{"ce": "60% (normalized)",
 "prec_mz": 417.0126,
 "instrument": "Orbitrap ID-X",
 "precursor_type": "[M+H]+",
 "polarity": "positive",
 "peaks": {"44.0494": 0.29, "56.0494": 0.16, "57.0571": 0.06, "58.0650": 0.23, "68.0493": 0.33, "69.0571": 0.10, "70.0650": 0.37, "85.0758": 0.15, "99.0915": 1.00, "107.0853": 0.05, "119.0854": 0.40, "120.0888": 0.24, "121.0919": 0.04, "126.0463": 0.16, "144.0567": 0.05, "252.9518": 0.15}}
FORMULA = C15H17IN2O2S
NAME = ML-7
SMILES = O=S(=O)(c1cccc2c(I)cccc12)N1CCCNCC1
